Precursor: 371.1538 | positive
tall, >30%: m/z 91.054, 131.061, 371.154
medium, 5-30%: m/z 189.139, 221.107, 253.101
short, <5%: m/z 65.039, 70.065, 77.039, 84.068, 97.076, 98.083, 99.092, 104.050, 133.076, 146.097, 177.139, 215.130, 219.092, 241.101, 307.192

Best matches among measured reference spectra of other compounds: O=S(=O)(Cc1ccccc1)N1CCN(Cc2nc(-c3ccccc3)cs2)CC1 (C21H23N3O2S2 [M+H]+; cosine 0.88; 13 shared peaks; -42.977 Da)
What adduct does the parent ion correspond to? [M+H]+
Assigned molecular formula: C19H22N4O2S
Main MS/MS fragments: 253.101 C12H17N2O2S+, 133.076 C8H9N2+, 131.061 C8H7N2+, 99.092 C5H11N2+, 91.054 C7H7+
Structure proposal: C1CN(S(=O)(=O)Cc2ccccc2)CCN1Cc1nc2ccccc2[nH]1
Instrument: Bruker timsTOF Pro 2
CE: stepped 20/40/60 eV
Collision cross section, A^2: 185.4
